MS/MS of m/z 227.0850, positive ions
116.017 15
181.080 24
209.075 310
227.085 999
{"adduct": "[M+H]+", "formula": "C10H14N2O2S", "name": "1-(4-methyl-1,3-thiazol-2-yl)piperidine-3-carboxylic acid", "smiles": "Cc1csc(N2CCCC(C(=O)O)C2)n1", "instrument": "Orbitrap ID-X", "collision_energy": "NCE 20"}
